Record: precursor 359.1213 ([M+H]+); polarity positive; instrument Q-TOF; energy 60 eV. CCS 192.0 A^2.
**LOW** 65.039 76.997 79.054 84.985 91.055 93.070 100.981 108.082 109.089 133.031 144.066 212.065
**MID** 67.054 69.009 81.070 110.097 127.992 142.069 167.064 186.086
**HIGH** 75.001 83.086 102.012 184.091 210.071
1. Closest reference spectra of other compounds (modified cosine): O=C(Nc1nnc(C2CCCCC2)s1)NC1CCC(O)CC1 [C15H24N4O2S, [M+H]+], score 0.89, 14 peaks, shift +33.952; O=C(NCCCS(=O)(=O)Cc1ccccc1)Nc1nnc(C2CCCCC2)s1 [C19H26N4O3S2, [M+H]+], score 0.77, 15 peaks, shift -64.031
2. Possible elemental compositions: C15H28Cl2O3S (+1.1 ppm), C14H22N4O3S2 (+1.9 ppm), C19H16F2N2O3 (+3.1 ppm), C13H19ClN6O4 (-4.5 ppm), C12H21F3N4OS2 (+8.8 ppm); 101 CHNOPSFCl formulas within 10 ppm
3. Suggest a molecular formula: C14H22N4O3S2
4. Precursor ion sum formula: C14H23N4O3S2+
5. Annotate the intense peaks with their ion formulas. 210.071 C9H12N3OS+, 184.091 C8H14N3S+, 167.064 C8H11N2S+, 127.992 C3H2N3OS+, 102.012 C2H4N3S+, 83.086 C6H11+, 81.070 C6H9+, 69.009 C2HN2O+
6. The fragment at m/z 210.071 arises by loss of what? C5H11NO2S
7. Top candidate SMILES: s1c(NC(=O)NC2CCS(=O)(=O)CC2)nnc1C1CCCCC1
8. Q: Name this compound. 3-(5-cyclohexyl-1,3,4-thiadiazol-2-yl)-1-(1,1-dioxo-1lambda6-thian-4-yl)urea
